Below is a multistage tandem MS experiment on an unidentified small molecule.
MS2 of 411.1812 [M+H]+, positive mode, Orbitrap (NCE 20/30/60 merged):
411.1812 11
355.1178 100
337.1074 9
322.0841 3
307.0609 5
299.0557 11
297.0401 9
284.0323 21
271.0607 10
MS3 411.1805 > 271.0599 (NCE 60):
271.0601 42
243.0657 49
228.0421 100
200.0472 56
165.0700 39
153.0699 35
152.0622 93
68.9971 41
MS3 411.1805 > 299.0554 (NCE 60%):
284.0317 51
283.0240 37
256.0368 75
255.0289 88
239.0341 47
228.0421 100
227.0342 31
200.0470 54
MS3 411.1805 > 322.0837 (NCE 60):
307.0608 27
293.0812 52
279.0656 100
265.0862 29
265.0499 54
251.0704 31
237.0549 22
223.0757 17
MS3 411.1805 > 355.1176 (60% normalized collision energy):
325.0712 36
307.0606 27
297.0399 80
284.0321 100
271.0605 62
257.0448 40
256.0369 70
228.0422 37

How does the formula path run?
C24H27O6+ -(C9H16O)-> C15H11O5+
C24H27O6+ -(C8H16)-> C16H11O6+
C24H27O6+ -(C5H13O)-> C19H14O5+
C24H27O6+ -(C4H8)-> C20H19O6+
State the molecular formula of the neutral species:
C24H26O6
Which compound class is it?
1-benzopyrans
Top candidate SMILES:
o1c2c(CC=C(C)C)c(OC)c(O)cc2c(=O)c2c(O)cc(O)c(CC=C(C)C)c12
Compound:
Cratoxyarborenone E
Which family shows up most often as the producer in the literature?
Hypericaceae
